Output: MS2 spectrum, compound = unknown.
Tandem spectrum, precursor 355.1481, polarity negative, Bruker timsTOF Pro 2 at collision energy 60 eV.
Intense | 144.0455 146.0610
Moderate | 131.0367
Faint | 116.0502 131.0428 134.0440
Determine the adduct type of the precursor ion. [M-H]-
Molecular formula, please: C20H24N2O2S
Resolved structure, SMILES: O=C(NC1CCCc2[nH]c(=O)ccc21)C1(c2cccs2)CCCCC1
